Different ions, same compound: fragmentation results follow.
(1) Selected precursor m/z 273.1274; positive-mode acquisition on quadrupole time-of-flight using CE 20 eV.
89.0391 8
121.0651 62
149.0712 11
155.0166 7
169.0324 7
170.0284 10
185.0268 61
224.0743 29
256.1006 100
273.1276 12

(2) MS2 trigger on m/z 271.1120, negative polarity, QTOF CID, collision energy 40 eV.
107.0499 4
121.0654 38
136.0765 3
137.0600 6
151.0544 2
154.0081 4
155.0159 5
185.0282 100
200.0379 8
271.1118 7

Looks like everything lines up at 272.1201 from 273.1274 as [M+H]+, 272.1193 from 271.1120 as [M-H]- neutral.
MolecularFormula: C12H20N2O3S. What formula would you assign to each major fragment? from the [M-H]- precursor, 200.0379 C8H10NO3S-, 185.0282 C8H9O3S-, 155.0159 C7H7O2S-, 154.0081 C7H6O2S-, 121.0654 C8H9O-. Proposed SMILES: c1c(COC)cccc1S(=O)(=O)NCC(C)(C)N.
